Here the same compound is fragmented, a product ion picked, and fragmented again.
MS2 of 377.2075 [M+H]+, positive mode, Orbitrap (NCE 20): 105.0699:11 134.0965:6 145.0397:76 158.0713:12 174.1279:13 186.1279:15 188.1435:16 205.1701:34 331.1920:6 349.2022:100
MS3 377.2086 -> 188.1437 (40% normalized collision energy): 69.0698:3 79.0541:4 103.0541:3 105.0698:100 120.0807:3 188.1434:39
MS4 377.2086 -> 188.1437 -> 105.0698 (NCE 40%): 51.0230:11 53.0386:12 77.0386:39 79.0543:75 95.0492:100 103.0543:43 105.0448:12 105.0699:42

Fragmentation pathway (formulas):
C21H25N6O+ -(C8H7N5O)-> C13H18N+ -(C5H9N)-> C8H9+
Assigned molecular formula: C21H24N6O
Structure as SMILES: O=C(NCC1CCN(CCc2ccccc2)C1)c1ccc(-n2cnnn2)cc1
